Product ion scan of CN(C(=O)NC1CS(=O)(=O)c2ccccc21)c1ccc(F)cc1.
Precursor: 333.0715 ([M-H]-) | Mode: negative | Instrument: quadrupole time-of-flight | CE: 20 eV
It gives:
strong (>30%): 144.046
medium (5-30%): 124.058
weak (<5%): 145.026
